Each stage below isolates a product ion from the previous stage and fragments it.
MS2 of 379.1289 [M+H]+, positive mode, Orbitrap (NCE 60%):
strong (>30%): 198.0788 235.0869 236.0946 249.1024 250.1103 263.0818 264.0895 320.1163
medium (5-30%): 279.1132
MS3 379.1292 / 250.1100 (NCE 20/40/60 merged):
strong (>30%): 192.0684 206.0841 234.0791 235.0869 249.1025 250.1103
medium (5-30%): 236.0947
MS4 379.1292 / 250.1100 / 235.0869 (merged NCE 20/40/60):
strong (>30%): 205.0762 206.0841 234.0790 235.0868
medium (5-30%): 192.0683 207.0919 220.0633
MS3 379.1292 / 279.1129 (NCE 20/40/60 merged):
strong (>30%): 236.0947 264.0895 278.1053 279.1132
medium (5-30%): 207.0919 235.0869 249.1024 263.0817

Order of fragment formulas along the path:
C21H19N2O5+, minus C5H5O4 gives C16H14N2O+, minus CH3 gives C15H11N2O+
C21H19N2O5+, minus C4H4O3 gives C17H15N2O2+
State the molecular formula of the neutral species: C21H18N2O5. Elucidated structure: CCC1(O)C(=O)OCc2c1cc1n(c2=O)Cc2cc3c(OC)cccc3nc2-1. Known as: 9-Methoxycamptothecin. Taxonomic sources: Nothapodytes nimmoniana, Ophiorrhiza pumila, Mappia foetida, Ophiorrhiza liukiuensis, among others.
